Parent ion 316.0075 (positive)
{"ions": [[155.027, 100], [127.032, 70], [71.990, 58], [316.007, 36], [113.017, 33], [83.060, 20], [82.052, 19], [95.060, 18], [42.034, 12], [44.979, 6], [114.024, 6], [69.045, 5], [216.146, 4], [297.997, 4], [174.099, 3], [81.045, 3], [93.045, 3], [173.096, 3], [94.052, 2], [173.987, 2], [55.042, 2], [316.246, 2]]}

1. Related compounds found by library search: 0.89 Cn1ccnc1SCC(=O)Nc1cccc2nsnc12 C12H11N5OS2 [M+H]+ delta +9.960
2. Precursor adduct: [M+H]+
3. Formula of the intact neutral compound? C12H11Cl2N3OS
4. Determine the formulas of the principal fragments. 155.027 C6H7N2OS+; 127.032 C5H7N2S+; 113.017 C4H5N2S+; 83.060 C4H7N2+; 82.052 C4H6N2+; 71.990 C2H2NS+; 44.979 CHS+; 42.034 C2H4N+
5. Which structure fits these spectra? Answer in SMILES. Cn1ccnc1SCC(=O)Nc1cc(Cl)cc(Cl)c1
6. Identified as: N-(3,5-dichlorophenyl)-2-(1-methylimidazol-2-ylthio)acetamide
7. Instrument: Orbitrap ID-X, MSn scans merged into one pseudo-MS2
8. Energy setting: stepped or merged NCE 20/30/40/60
